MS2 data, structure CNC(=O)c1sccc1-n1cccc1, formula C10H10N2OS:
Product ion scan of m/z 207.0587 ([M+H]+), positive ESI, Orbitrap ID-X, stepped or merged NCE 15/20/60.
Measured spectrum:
strong (>30%): 104.0491 176.0166
medium (5-30%): 121.0104 148.0213 174.0377
weak (<5%): 207.0589
